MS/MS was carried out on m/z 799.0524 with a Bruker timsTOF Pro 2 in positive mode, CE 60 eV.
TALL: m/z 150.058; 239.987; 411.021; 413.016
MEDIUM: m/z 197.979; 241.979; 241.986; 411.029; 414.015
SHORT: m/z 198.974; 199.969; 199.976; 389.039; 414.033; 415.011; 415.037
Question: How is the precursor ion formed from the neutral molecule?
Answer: [2M+Na]+
Question: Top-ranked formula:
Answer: C15H17ClN2O4S2
Question: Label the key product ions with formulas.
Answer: 150.058 C5H12NO2S+
Question: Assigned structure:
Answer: CN(C(=O)CC1Sc2ccc(Cl)cc2NC1=O)C1CCS(=O)(=O)C1
